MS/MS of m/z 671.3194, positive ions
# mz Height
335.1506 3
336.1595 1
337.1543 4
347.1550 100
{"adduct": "[2M+Na]+", "formula": "C17H22F2N2O2", "instrument": "Bruker timsTOF Pro 2", "collision_energy": "20 eV", "ccs": "264.4"}
